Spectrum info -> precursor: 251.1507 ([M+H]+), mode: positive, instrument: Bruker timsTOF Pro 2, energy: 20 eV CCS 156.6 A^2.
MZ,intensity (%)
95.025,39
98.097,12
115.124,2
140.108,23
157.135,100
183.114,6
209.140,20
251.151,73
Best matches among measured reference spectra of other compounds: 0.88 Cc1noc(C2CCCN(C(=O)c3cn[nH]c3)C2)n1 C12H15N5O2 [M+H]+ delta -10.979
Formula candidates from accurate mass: C12H18N4O2 (+1.8 ppm), C7H19ClN8 (+5.2 ppm), C11H23ClN2O2 (-5.5 ppm); 7 CHNOPSFCl formulas within 10 ppm
Candidate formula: C12H18N4O2
Main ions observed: 209.140 C10H17N4O+; 157.135 C8H17N2O+; 140.108 C8H14NO+; 98.097 C6H12N+; 95.025 C4H3N2O+
Losses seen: C2H2O (ketene) to 209.140
Which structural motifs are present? amide; piperidine; pyrazole
Best-matching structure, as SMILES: CC(=O)N1CCC(CNC(=O)c2cn[nH]c2)CC1
